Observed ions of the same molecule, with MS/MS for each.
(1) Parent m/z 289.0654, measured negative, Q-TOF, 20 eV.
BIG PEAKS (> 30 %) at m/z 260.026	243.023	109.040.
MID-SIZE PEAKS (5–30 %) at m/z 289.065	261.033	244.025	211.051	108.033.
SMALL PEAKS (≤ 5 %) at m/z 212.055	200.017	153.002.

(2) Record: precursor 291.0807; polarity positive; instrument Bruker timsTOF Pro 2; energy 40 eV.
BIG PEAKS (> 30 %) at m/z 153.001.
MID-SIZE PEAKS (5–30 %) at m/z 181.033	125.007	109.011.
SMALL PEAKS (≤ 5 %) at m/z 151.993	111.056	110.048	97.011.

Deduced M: 290.0727 from 289.0654 as [M-H]-, 290.0734 from 291.0807 as [M+H]+.
Formula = C14H14N2O3S
Fragments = from the [M+H]+ precursor, 181.033 C9H9O2S+, 153.001 C7H5O2S+, 125.007 C6H5OS+, 109.011 C6H5S+, 97.011 C5H5S+
Smiles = CCS(=O)c1ccccc1C(=O)Nc1ncccc1O
